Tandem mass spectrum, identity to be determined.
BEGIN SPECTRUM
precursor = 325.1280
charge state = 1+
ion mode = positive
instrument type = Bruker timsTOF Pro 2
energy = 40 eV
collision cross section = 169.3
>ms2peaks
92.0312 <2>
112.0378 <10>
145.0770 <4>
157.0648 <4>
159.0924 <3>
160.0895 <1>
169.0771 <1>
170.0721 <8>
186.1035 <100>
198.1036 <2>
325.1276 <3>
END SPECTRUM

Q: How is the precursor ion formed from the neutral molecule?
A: [M+H]+
Q: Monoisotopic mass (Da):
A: 324.1198
Q: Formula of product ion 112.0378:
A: C3H5F3N+
Q: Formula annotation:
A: C15H15F3N4O
Q: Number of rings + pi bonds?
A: 9
Q: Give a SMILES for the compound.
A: C1CN(CC(F)(F)F)C(=O)C1Nc1ncnc2cccc(C)c12
